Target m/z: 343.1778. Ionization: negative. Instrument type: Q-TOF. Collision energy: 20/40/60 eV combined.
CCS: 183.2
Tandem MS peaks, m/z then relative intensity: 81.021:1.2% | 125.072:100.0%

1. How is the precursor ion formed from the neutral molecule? [M-H]-
2. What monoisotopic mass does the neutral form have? 344.1848
3. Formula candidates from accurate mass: C10H26ClFN8O2 (-0.1 ppm), C9H26FN8O3P (+0.4 ppm), C18H24N4O3 (+0.7 ppm), C13H27F3N4OS (-2.0 ppm), C9H29N8O2PS (-6.1 ppm); 44 CHNOPSFCl formulas within 10 ppm
4. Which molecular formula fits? C18H24N4O3
5. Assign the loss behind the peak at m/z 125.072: C12H14N2O2
6. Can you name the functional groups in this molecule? amide; tertiary amine; benzene ring
7. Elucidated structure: Cc1cccc(NC(=O)CN(C)C(=O)c2cc(CN(C)C)on2)c1C
